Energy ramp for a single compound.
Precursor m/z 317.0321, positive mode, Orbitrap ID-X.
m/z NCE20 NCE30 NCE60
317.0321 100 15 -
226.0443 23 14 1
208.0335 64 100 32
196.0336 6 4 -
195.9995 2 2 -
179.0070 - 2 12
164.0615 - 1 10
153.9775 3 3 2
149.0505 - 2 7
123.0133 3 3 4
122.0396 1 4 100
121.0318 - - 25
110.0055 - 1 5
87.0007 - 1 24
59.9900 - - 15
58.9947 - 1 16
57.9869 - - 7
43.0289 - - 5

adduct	[M+H]+
formula	C14H9FN4S2
smiles	c1(-c2ccc(F)cc2)nnc2n1N=C(c1cccs1)CS2
